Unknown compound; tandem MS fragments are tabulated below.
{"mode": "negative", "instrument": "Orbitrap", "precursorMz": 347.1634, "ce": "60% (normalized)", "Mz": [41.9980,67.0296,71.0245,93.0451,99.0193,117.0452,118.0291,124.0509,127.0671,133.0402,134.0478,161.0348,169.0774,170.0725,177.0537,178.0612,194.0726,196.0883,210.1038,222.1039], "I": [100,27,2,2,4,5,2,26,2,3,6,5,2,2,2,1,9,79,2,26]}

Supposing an [M-H]- ion, M works out to 347.1634 + 1.0073 = 348.1707 Da.
Formula: C16H21FN6O2, -0.9 ppm, RDBE 9 (one of 28 candidates at 5 ppm).
Formulas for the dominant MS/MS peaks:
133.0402 C7H5N2O-, loss of C9H15FN4O
117.0452 C7H5N2-, loss of C9H15FN4O2
67.0296 C3H3N2-, loss of C13H17FN4O2
41.9980 CNO-, loss of C15H20FN5O; cyanate
Confirmed: CC(C)c1nc(N2CCN(C(=O)c3cn(C)cn3)CC2)[nH]c(=O)c1F (C16H21FN6O2).
